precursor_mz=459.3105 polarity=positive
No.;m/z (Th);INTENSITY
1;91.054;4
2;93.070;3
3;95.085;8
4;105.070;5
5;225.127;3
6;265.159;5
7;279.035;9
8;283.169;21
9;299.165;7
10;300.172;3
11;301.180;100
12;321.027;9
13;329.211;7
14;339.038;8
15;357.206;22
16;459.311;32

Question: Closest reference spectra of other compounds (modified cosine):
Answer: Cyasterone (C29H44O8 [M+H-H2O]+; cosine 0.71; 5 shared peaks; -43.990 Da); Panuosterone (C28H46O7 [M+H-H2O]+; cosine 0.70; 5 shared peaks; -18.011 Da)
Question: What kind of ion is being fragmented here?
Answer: [M+H-H2O]+
Question: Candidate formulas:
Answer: C28H44O6 (0.0 ppm), C26H46F2O3S (+0.5 ppm), C29H48OS2 (-1.8 ppm), C24H46ClFN4S (+4.6 ppm), C23H46Cl2N6 (-4.9 ppm); 33 CHNOPSFCl formulas within 5 ppm
Question: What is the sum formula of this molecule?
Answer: C28H44O6
Question: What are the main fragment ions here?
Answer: 357.206 C22H29O4+; 301.180 C19H25O3+; 283.169 C19H23O2+
Question: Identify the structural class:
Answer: Bile acids, alcohols and derivatives
Question: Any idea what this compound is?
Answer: Ergosta-7,24(28)-dien-6-one, 2,3,14,20,22-pentahydroxy-, (2beta,3beta,5beta,22R)-
Question: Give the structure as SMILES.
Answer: C=C(CC(O)C(C)(O)C1CCC2(O)C3=CC(=O)C4CC(O)C(O)CC4(C)C3CCC12C)C(C)C
Question: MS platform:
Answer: Orbitrap ID-X, MSn scans merged into one pseudo-MS2
Question: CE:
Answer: stepped or merged NCE 20/30/40/60
